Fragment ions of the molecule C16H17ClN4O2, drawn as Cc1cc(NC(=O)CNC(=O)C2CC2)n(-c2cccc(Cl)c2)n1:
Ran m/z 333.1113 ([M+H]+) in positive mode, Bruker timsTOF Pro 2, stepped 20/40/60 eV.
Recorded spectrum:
131.061 3
132.069 17
140.027 4
167.038 5
208.065 100
220.065 4
265.086 13
333.112 23
